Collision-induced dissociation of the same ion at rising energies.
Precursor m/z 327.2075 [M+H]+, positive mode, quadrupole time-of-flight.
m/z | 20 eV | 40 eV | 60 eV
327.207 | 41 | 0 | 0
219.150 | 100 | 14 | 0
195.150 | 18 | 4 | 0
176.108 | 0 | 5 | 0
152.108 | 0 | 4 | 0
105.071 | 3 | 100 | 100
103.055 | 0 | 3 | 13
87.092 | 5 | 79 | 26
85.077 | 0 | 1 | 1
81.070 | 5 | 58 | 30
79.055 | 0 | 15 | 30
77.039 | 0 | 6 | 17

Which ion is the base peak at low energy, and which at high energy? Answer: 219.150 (C13H19N2O+) and 105.071 (C8H9+), respectively.
- Determine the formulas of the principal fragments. 219.150 C13H19N2O+, 195.150 C11H19N2O+, 105.071 C8H9+, 103.055 C8H7+, 87.092 C4H11N2+, 81.070 C6H9+, 79.055 C6H7+, 77.039 C6H5+
- Suggest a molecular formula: C20H26N2O2
- Proper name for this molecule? 1-[4-(cyclohex-3-ene-1-carbonyl)piperazin-1-yl]-2-(2-methylphenyl)ethan-1-one
- Annotation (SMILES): Cc1ccccc1CC(=O)N1CCN(C(=O)C2CC=CCC2)CC1
